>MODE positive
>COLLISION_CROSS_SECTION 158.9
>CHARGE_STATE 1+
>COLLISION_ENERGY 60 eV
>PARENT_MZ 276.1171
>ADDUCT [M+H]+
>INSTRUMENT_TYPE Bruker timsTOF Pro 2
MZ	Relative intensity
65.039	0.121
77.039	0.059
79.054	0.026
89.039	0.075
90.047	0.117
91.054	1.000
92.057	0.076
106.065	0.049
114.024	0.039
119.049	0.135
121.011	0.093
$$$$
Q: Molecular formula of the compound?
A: C14H17N3OS
Q: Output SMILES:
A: CCNC(=O)c1cccc(CSc2nccn2C)c1
